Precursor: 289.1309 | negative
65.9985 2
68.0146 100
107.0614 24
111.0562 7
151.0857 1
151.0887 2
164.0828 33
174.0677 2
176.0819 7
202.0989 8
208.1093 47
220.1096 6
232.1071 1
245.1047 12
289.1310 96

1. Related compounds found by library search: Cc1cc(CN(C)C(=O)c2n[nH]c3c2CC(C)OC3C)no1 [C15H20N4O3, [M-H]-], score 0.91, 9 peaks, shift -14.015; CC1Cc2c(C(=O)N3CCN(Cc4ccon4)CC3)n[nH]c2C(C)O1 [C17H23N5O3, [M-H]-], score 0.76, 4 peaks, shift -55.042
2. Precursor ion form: [M-H]-
3. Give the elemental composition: C14H18N4O3
4. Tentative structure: O1C(C)Cc2c(C(=O)N(C)Cc3ccon3)n[nH]c2C1C
5. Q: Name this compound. rac-(5R,7S)-N,5,7-trimethyl-N-[(1,2-oxazol-3-yl)methyl]-1H,4H,5H,7H-pyrano[3,4-c]pyrazole-3-carboxamide
6. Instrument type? Bruker timsTOF Pro 2
7. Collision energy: 20/40/60 eV combined
8. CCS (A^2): 170.0
